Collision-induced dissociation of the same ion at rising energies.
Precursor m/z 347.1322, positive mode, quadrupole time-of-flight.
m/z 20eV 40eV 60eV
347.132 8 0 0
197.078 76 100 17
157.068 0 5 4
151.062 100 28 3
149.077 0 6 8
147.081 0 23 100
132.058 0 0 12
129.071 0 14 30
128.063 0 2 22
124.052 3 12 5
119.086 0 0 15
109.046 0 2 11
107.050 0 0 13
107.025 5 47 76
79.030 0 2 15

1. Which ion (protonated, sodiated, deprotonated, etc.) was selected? [M+H]+
2. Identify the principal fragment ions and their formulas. 197.078 C11H11F2O+
3. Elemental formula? C17H16F2N4O2
4. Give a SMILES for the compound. Cc1noc2ncnc(NC3CCCc4cc(OC(F)F)ccc43)c12
